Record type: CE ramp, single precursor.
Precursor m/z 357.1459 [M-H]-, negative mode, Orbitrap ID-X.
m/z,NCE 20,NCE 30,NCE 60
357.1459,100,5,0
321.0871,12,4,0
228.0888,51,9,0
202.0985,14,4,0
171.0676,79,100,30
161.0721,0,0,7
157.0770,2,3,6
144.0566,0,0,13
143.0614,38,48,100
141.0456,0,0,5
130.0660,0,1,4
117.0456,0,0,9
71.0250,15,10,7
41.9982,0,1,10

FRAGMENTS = 228.0888 C11H10N5O-; 202.0985 C11H12N3O-; 171.0676 C9H7N4-; 71.0250 C2H3N2O-; 41.9982 CNO-
FORMULA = C20H18N6O
SMILES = NC(Cc1c[nH]c2ccccc12)C(=O)NN=Cc1ccc2nccnc2c1
NAME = Rhosin
